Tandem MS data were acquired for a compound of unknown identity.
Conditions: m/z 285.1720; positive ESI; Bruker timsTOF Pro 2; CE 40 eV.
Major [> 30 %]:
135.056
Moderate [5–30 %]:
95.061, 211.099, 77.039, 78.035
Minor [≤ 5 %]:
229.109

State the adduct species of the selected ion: [M+H]+. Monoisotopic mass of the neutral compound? 284.1637. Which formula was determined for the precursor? C16H21N4O+. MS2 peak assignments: 211.099 C12H11N4+; 135.056 C7H7N2O+; 95.061 C5H7N2+; 78.035 C5H4N+. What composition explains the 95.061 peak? C5H7N2+. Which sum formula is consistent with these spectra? C16H20N4O. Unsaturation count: 9. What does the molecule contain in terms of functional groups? amide, pyridine, pyrazole. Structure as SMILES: CC(C)(C)n1nc(C(=O)Nc2ccccn2)cc1C1CC1.
